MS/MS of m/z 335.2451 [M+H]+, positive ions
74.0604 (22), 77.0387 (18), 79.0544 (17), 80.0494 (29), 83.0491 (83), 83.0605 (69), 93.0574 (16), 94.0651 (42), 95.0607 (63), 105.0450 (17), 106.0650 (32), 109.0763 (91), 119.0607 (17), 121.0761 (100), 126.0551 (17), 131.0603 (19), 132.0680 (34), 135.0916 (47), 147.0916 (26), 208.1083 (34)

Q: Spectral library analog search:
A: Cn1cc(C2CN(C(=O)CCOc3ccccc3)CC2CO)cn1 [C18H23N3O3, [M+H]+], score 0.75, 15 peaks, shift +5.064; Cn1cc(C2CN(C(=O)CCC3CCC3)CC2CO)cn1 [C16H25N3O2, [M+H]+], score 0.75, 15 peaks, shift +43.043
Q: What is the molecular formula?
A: C18H30N4O2
Q: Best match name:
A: 3-(3-tert-butylcyclobutyl)-1-[2-(1-methyl-1H-pyrazol-5-yl)oxan-4-yl]urea
Q: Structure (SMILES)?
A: O1CCC(NC(=O)NC2CC(C(C)(C)C)C2)CC1c1ccnn1C
Q: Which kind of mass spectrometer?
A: Bruker timsTOF Pro 2
Q: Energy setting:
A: 60 eV
Q: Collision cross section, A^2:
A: 195.5
